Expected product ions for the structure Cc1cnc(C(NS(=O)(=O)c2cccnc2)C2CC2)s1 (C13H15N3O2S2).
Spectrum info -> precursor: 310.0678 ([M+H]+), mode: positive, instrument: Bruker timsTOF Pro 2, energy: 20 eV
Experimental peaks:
150.0375(8)
152.0533(100)
154.0496(5)
CCS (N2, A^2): 165.2
